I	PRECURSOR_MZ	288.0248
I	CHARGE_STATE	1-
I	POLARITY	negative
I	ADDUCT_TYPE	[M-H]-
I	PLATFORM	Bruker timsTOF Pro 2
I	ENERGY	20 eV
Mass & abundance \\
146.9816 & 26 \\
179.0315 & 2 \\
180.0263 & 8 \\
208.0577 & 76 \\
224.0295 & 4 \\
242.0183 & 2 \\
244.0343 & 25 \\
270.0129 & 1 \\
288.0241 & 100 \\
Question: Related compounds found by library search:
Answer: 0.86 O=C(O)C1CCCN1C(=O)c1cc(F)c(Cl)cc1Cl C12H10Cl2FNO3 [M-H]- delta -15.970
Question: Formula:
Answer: C12H10ClF2NO3
Question: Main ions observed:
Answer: 244.0343 C11H9ClF2NO-, 208.0577 C11H8F2NO-, 180.0263 C9H4F2NO-, 146.9816 C6H2ClF2-
Question: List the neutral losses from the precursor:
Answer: CO2 (carbon dioxide) to 244.0343
Question: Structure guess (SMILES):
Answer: Fc1cc(C(=O)N2CCCC2C(=O)O)c(Cl)cc1F
